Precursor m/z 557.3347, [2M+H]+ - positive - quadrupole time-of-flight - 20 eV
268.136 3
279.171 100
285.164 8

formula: C15H22N2O3
smiles: COc1cc(C)cc(CNC(=O)N2CCOCC2C)c1
